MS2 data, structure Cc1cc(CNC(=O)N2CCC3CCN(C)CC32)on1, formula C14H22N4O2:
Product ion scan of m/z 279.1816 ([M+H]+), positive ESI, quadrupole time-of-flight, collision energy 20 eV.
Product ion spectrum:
INTENSE:
141.1395, 167.1186, 279.1821
MODERATE:
211.1449
FAINT:
124.1128
